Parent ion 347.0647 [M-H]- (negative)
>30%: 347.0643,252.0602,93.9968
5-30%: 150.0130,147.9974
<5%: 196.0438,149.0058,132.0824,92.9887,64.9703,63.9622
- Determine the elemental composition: C15H16N4O2S2
- Annotate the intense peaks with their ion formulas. 252.0602 C14H10N3S-; 150.0130 C6H4N3S-; 93.9968 CH4NO2S-
- Tentative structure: CNS(=O)(=O)Cc1ccc(CNc2ncnc3ccsc23)cc1
- Instrument: Bruker timsTOF Pro 2
- CE: 20/40/60 eV combined
- Collision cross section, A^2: 184.4
